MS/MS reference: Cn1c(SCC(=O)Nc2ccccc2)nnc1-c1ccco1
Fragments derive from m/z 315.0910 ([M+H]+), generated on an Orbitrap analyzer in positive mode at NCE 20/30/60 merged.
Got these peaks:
**big peaks** 108.0440,222.0333 [C9H8N3O2S+]
**mid-size peaks** 94.0283,95.0124,106.0648 [C7H8N+],121.0393,149.0344,180.0225 [C7H6N3OS+],182.0383 [C7H8N3OS+],194.0382 [C8H8N3OS+],315.0912 [C15H15N4O2S+]
**small peaks** 79.0539 [C6H7+],104.0490 [C7H6N+],132.0441 [C8H6NO+],150.0659 [C7H8N3O+],181.0302 [C7H7N3OS+],297.0804 [C15H13N4OS+]
